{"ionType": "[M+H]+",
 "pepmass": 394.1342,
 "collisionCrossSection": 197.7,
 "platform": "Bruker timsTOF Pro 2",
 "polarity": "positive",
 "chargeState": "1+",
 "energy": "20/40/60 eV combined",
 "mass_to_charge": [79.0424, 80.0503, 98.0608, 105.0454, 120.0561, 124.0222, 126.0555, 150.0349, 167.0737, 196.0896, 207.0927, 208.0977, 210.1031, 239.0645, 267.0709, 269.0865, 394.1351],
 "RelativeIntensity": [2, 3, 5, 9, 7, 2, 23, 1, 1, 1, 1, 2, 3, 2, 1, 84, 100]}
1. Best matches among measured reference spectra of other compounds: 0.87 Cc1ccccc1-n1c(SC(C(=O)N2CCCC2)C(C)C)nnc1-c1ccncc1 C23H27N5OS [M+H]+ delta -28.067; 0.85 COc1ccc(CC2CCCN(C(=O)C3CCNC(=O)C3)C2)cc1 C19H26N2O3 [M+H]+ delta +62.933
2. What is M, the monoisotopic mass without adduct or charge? 393.1259
3. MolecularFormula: C20H19N5O2S
4. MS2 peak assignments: 269.0865 C14H13N4S+, 126.0555 C6H8NO2+, 98.0608 C5H8NO+
5. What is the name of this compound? 1-(2-{[4-(4-methylphenyl)-5-(pyridin-4-yl)-4H-1,2,4-triazol-3-yl]sulfanyl}ethyl)pyrrolidine-2,5-dione
6. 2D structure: Cc1ccc(-n2c(SCCN3C(=O)CCC3=O)nnc2-c2ccncc2)cc1
